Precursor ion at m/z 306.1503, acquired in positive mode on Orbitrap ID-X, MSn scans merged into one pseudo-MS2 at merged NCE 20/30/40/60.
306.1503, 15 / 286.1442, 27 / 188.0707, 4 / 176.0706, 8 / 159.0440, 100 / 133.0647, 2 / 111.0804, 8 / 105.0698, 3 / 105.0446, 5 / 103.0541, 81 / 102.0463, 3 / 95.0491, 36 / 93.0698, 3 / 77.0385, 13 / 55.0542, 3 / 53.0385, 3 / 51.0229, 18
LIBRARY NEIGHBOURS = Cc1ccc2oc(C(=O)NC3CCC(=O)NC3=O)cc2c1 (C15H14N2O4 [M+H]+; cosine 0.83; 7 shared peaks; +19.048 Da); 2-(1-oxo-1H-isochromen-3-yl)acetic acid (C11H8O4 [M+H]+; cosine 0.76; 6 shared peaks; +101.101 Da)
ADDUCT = [M+H]+
CANDIDATE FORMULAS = C17H20FNO3 (+1.0 ppm), C10H20FN7OS (-1.3 ppm), C7H18F3N7O3 (+2.3 ppm), C12H24ClN5S (-3.5 ppm); 14 CHNOPSFCl formulas within 5 ppm
FORMULA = C17H20FNO3
FRAGMENTS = 159.0440 C10H7O2+, 103.0541 C8H7+, 95.0491 C6H7O+
GROUPS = amide; benzene ring; furan
SMILES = Cc1cccc2oc(C(=O)NCC3(CF)CCOCC3)cc12
